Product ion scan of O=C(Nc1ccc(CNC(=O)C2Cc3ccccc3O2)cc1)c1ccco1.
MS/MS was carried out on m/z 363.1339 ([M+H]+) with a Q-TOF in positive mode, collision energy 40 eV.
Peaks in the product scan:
abundant, over 30%: 95.0127 [C5H3O2+], 107.0494 [C7H7O+], 200.0708 [C12H10NO2+]
less abundant, 5 to 30%: 132.0455 [C8H6NO+], 188.0720 [C11H10NO2+]
low abundance, up to 5%: 120.0456 [C7H6NO+]
Collision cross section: 191.5
